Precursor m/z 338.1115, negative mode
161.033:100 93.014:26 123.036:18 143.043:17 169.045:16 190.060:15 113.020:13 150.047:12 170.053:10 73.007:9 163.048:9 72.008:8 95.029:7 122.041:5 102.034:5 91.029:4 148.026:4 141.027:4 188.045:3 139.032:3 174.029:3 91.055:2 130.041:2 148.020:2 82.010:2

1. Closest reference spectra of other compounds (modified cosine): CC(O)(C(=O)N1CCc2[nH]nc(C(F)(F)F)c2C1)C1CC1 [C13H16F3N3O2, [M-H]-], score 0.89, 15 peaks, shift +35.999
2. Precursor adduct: [M-H]-
3. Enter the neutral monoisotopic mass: 339.1195
4. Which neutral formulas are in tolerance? C16H16F3N3O2 (-2.0 ppm), C9H21F4N5S2 (+3.9 ppm), C13H18ClN7O2 (-6.7 ppm), C10H21N5O6S (-7.3 ppm); 62 CHNOPSFCl formulas within 10 ppm
5. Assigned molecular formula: C16H16F3N3O2
6. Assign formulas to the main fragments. 190.060 C7H7F3N3-, 161.033 C6H4F3N2-, 150.047 C7H5FN3-, 143.043 C6H5F2N2-, 123.036 C6H4FN2-
7. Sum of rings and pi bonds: 9
8. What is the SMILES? O=C(C(O)Cc1ccccc1)N1CCc2[nH]nc(C(F)(F)F)c2C1
9. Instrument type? Bruker timsTOF Pro 2
10. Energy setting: 60 eV
11. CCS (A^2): 179.8
